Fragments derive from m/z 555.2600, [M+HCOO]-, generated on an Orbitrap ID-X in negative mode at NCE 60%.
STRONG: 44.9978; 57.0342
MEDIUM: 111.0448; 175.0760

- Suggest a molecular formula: C30H38O7
- Structure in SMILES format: C=C1C(=O)OC2CC(C)C3(O)C=C(C(C)=O)C4(CC3CC12)C(=O)OC1CC(C)C(CCC(C)=O)=CCC14
